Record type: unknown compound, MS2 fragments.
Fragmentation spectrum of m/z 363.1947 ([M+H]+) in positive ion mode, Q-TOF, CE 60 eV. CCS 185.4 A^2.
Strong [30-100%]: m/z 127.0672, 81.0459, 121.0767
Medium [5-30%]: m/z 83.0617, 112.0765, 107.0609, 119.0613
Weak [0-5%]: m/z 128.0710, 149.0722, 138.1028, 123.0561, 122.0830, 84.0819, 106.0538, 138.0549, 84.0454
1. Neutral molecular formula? C17H23FN6O2
2. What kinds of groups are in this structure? amide; lactam; imidazole; pyrazole
3. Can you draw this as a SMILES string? CCN1C(=O)CC(C(=O)NCc2cnn(CCF)c2)C1c1nccn1C
